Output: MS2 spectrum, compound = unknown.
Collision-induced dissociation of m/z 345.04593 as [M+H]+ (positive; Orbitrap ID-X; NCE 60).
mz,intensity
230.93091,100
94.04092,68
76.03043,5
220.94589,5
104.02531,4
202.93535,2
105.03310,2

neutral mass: 344.0386
formula: C13H17IN2O
name: (4-Ethylpiperazin-1-yl)(2-iodophenyl)methanone
smiles: CCN1CCN(C(=O)c2ccccc2I)CC1
